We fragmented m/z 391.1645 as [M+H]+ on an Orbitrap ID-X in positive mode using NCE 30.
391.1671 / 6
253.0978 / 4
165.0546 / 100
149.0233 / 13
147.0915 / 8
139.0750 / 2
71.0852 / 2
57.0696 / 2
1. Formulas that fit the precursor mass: C14H28ClFN2O7 (+0.8 ppm), C14H32FN2O3PS2 (-1.0 ppm), C18H31ClN2OS2 (+1.5 ppm), C23H22N2O4 (-1.9 ppm), C16H27N2O7P (+4.2 ppm); 58 CHNOPSFCl formulas within 5 ppm
2. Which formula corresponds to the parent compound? C23H22N2O4
3. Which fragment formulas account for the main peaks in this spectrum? 253.0978 C15H13N2O2+, 165.0546 C9H9O3+, 149.0233 C8H5O3+
4. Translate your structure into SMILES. COc1cccc(OC)c1C(=O)Nc1cccc(NC(=O)c2ccccc2C)c1
